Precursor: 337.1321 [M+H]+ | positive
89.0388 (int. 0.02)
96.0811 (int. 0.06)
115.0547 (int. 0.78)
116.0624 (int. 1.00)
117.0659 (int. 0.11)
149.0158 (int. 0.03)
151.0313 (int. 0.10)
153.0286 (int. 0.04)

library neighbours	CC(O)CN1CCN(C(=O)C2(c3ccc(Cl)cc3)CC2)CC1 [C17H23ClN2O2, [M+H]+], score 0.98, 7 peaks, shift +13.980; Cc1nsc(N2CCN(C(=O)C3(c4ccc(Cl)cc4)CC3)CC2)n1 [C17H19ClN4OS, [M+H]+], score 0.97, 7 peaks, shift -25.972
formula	C17H21ClN2O3
fragments	151.0313 C9H8Cl+; 116.0624 C9H8+; 115.0547 C9H7+; 96.0811 C6H10N+
groups	amide; alcohol; benzene ring; piperidine; aryl chloride
name	2-{1-[1-(3-chlorophenyl)cyclopropanecarbonyl]-3-hydroxypiperidin-3-yl}acetamide
smiles	c1(C2(C(=O)N3CCCC(O)(CC(N)=O)C3)CC2)cccc(Cl)c1
instrument	Bruker timsTOF Pro 2
collision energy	60 eV
ccs	175.2
